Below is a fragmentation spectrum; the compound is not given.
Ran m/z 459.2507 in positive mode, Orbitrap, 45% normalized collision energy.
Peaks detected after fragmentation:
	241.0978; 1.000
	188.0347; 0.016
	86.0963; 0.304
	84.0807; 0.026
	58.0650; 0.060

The [M+H]+ assignment implies a neutral mass of 459.2507 - 1.0073 = 458.2434 Da.
Of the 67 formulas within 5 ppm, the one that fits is C26H30N6O2 (+0.9 ppm, RDBE 15).
The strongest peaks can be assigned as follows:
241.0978 C14H13N2O2+, loss of C12H18N4
86.0963 C5H12N+, loss of C21H19N5O2
58.0650 C3H8N+, loss of C23H23N5O2; dimethyliminium
Portions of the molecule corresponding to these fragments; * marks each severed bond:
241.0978 *C(=O)c1ccc2cc3n(c2c1)C(C)CCNC3=O
86.0963 *CCCN(C)C
58.0650 *CN(C)C
Spectrum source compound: CC1CCNC(=O)c2cc3ccc(C(=O)Nc4nc5ccccc5n4CCCN(C)C)cc3n21, C26H30N6O2.
